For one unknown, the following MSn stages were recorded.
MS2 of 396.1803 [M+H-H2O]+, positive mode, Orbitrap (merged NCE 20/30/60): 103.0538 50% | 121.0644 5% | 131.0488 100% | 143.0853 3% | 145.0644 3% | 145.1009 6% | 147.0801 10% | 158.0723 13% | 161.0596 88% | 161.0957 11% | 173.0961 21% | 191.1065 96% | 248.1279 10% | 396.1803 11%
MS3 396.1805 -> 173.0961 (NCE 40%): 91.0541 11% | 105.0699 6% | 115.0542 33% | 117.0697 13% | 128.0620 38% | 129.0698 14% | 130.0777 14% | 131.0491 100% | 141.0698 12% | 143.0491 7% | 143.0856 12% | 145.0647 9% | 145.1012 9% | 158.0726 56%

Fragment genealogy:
C23H26NO5+ -(C11H13NO4)-> C12H13O+
Question: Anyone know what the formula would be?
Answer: C23H27NO6
Question: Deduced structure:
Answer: COc1ccccc1C1(C(=O)NCCC(O)c2ccc3c(c2)OCO3)CCOCC1
